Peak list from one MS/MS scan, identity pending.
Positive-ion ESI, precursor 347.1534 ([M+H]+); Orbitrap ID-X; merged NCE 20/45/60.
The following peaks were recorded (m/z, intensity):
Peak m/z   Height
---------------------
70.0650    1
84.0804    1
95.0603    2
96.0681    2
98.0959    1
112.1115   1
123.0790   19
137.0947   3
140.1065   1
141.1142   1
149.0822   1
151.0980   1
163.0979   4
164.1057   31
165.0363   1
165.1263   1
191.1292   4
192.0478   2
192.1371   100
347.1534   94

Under [M+H]+, neutral M equals 347.1534 - 1.0073 = 346.1461 Da.
Elemental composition C17H22N4O2S (-0.6 ppm, RDBE 9), picked from 34 formulas within 5 ppm.
Main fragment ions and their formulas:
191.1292 C10H15N4+, loss of C7H8O2S
164.1057 C8H12N4+, loss of C9H11O2S
163.0979 C8H11N4+, loss of C9H12O2S
137.0947 C7H11N3+, loss of C10H12NO2S
123.0790 C6H9N3+, loss of C11H14NO2S
Fragment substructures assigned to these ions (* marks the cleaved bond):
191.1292 *Nc1c(C)nc(N2CCCC2)nc1C
123.0790 *Nc1c(C)nc(*)nc1C
We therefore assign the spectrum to Cc1ccc(S(=O)(=O)Nc2c(C)nc(N3CCCC3)nc2C)cc1, a compound of formula C17H22N4O2S.
